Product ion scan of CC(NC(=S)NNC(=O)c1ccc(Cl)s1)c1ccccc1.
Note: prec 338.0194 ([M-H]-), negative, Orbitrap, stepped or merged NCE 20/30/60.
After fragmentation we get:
57.0088/64
116.9564/86
125.0713/118
138.9964/221
174.9729/999
198.9602/52
216.9292/51
338.0170/106
